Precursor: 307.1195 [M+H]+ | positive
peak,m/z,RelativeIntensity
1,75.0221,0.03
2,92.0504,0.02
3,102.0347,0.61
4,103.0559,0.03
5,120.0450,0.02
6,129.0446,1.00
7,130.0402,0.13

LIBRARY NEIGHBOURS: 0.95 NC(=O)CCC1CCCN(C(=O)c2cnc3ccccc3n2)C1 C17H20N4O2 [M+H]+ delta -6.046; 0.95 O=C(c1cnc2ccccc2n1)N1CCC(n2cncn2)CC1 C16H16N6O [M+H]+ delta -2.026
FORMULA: C17H14N4O2
PRECURSOR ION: C17H15N4O2+
FRAGMENTS: 129.0446 C8H5N2+; 103.0559 C8H7+; 102.0347 C7H4N+
SMILES: NC(=O)C(NC(=O)c1cnc2ccccc2n1)c1ccccc1
INSTRUMENT: Bruker timsTOF Pro 2
COLLISION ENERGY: 60 eV
CCS: 249.4
